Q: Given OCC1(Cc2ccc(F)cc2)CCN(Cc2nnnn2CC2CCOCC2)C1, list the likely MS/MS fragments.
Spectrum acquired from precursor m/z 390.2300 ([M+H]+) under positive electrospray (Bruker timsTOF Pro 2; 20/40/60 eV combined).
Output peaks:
390.230 / 5 C20H29FN5O2+; 222.129 / 100 C13H17FNO+; 177.071 / 4 C11H10FO+; 161.076 / 7 C11H10F+; 149.077 / 3 C10H10F+; 146.053 / 6 C10H7F+; 135.061 / 4 C9H8F+; 109.045 / 16 C7H6F+
